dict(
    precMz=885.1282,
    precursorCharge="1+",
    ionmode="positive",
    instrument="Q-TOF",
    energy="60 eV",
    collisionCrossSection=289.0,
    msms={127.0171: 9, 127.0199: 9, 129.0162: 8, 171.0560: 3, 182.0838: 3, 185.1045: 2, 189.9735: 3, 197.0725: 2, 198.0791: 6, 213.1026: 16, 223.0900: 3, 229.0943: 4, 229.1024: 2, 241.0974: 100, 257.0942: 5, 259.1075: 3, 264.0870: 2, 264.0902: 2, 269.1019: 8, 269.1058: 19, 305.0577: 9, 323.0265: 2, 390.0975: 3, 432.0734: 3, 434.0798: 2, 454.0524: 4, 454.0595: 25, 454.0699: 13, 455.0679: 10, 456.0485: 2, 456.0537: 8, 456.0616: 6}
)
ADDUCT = [2M+Na]+
FORMULA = C20H18ClN3O4S
NAME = N-{3-[(2-chlorophenyl)sulfamoyl]-4-methylphenyl}-5-cyclopropyl-1,2-oxazole-3-carboxamide
SMILES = Cc1ccc(NC(=O)c2cc(C3CC3)on2)cc1S(=O)(=O)Nc1ccccc1Cl
